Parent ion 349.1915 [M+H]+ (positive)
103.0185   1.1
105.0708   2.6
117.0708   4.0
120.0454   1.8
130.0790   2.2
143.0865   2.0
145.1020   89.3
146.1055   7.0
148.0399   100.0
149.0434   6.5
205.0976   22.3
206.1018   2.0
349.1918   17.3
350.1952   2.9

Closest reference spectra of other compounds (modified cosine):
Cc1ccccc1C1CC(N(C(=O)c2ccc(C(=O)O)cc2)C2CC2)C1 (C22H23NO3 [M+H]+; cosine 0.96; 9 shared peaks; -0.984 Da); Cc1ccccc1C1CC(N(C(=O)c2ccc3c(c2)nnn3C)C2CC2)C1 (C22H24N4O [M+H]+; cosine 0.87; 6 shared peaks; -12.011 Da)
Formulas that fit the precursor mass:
C15H24N8S (-0.7 ppm), C22H24N2O2 (+1.3 ppm), C17H30FO4P (-6.8 ppm), C9H26F2N8O2S (-7.3 ppm); 41 CHNOPSFCl formulas within 10 ppm
Identify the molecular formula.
C22H24N2O2
Key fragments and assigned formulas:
205.0976 C11H13N2O2+; 148.0399 C8H6NO2+; 145.1020 C11H13+
Q: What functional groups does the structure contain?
amide, benzene ring
Propose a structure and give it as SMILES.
Cc1ccccc1C1CC(N(C(=O)c2ccc(C(N)=O)cc2)C2CC2)C1
Instrument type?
Bruker timsTOF Pro 2
CE:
20 eV
CCS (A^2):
194.2
